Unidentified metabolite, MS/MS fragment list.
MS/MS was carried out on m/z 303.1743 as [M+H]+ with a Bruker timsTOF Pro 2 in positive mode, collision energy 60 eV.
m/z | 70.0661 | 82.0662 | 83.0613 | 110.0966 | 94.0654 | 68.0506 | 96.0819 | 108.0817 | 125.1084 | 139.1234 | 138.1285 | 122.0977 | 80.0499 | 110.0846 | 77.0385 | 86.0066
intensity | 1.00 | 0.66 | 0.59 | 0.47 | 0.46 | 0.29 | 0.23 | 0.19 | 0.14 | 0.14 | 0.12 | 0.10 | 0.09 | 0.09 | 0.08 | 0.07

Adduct [M+H]+ -> M = 303.1743 - 1.0073 = 302.1670 Da
formula_candidates=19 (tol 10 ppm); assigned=C14H26N2O3S; error=+2.0 ppm; rdbe=3
Formulas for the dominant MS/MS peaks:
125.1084 C7H13N2+, loss of C7H14O3S
110.0966 C7H12N+, loss of C7H15NO3S
108.0817 C7H10N+, loss of C7H17NO3S
96.0819 C6H10N+, loss of C8H17NO3S
94.0654 C6H8N+, loss of C8H19NO3S
83.0613 C4H7N2+, loss of C10H20O3S
82.0662 C5H8N+, loss of C9H19NO3S
70.0661 C4H8N+, loss of C10H19NO3S; pyrrolinium (proline/pyrrolidine immonium)
68.0506 C4H6N+, loss of C10H21NO3S
The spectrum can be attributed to N-(1-cyclopentylpyrrolidin-3-yl)-1-(methoxymethyl)cyclopropane-1-sulfonamide, C14H26N2O3S, COCC1(S(=O)(=O)NC2CCN(C3CCCC3)C2)CC1.
